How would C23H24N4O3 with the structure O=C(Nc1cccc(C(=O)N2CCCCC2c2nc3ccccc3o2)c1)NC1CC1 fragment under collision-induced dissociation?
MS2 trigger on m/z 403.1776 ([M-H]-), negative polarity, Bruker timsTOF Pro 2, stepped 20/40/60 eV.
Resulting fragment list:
107.0381 373
108.0456 157
118.0301 183
185.0719 23
211.0912 21
213.1032 133
320.1406 999
403.1791 150
Ion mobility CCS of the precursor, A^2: 204.3
